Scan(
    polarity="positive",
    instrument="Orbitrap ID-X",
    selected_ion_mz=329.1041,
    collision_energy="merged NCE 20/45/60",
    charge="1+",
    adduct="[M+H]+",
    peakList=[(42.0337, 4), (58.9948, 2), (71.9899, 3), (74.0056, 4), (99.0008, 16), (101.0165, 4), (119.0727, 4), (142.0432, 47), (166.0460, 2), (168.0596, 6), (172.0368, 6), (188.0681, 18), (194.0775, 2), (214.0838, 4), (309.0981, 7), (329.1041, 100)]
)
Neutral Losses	FH (hydrogen fluoride) to 309.0981
Formula	C14H15F3N4S
Smiles	Cc1nnc(N2CCN(c3cccc(C(F)(F)F)c3)CC2)s1
